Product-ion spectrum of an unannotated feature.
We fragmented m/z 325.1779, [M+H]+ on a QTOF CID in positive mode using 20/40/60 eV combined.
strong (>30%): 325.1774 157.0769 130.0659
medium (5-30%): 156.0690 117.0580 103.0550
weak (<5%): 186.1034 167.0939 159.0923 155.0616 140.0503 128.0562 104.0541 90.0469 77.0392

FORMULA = C17H20N6O
SMILES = COC1CN(Cc2ccnn2-c2ccccc2)CC1c1c[nH]nn1
